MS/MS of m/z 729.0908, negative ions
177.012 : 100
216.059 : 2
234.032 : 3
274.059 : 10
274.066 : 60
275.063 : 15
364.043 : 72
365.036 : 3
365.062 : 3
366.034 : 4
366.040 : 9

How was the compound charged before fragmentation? [2M-H]-
What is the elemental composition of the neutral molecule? C17H16ClNO4S
Which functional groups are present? carboxylic acid; amide; thioether; benzene ring; aryl chloride
What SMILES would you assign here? c1cccc2c(Cl)ccc(OCC(=O)NC3(C(=O)O)CCSC3)c12
MS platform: Bruker timsTOF Pro 2
Energy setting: 40 eV
Collision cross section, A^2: 248.7
